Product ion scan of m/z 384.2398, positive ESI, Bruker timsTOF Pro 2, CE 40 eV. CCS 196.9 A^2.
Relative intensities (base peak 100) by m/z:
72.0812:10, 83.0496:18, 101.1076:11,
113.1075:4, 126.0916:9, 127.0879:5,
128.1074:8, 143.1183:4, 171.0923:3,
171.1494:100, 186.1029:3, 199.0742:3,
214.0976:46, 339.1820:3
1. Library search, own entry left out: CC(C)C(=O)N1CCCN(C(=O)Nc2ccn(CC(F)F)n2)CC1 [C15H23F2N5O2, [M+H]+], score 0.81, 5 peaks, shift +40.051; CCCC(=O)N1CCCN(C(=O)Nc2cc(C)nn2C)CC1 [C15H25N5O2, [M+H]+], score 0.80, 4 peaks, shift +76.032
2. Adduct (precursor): [M+H]+
3. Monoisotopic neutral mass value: 383.2321
4. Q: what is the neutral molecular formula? C21H29N5O2
5. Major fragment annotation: 214.0976 C12H12N3O+; 171.1494 C9H19N2O+; 101.1076 C5H13N2+; 83.0496 C5H7O+; 72.0812 C4H10N+
6. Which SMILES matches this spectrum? c1(NC(=O)N2CCN(CC)C3(CCOC3)C2)cnn(-c2ccccc2)c1CC
